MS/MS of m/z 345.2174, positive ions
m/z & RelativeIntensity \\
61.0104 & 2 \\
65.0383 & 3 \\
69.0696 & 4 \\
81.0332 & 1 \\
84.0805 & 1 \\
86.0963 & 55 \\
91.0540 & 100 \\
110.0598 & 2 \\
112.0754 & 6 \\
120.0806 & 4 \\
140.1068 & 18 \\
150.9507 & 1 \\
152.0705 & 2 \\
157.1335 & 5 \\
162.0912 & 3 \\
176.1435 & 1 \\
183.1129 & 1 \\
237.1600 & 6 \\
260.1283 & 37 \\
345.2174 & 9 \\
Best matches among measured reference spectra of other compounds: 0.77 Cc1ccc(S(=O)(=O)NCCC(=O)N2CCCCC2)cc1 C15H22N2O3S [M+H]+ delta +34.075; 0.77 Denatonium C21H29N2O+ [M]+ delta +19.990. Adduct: [M+H]+. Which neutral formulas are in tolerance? C20H28N2O3 (+0.4 ppm), C12H30ClFN6O2 (-0.5 ppm), C17H29FN2O4 (-2.9 ppm), C15H28F4N2O2 (+4.2 ppm), C18H33O4P (-4.4 ppm); 17 CHNOPSFCl formulas within 5 ppm. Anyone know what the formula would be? C20H28N2O3. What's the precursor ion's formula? C20H29N2O3+. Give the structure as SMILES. O=C(NCCC(=O)N1CCCCC1)C1CC(OCc2ccccc2)C1. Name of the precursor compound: 3-(benzyloxy)-N-[3-oxo-3-(piperidin-1-yl)propyl]cyclobutane-1-carboxamide. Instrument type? Orbitrap ID-X. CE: NCE 20/30/60 merged.
